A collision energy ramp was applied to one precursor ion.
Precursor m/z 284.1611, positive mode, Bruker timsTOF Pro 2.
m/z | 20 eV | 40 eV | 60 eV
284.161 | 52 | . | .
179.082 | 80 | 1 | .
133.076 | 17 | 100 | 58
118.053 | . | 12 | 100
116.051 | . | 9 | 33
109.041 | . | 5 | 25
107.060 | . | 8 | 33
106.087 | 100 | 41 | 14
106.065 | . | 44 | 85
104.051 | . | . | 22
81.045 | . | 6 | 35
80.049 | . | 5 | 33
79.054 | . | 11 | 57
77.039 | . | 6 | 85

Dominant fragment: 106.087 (C4H12NO2+) at low energy, 118.053 (C7H6N2+) at high energy.
Question: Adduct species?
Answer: [M+H]+
Question: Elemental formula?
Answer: C13H21N3O4
Question: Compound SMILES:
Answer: [nH]1cc(C(=O)N(C)CC(O)CO)c(C2CCOCC2)n1
